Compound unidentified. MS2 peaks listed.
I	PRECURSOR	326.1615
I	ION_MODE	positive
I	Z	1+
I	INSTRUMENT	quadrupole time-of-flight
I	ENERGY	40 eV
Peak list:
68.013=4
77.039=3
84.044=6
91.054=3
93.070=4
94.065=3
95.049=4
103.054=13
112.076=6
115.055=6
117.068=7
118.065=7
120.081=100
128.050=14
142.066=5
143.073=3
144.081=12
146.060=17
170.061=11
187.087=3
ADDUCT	[M+H]+
FORMULA	C17H19N5O2
GROUPS	amide; benzene ring
SMILES	c1cc(C(C)NC(=O)C=C2CCC2)ccc1-n1cc(C(N)=O)nn1
NAME	1-{4-[1-(2-cyclobutylideneacetamido)ethyl]phenyl}-1H-1,2,3-triazole-4-carboxamide
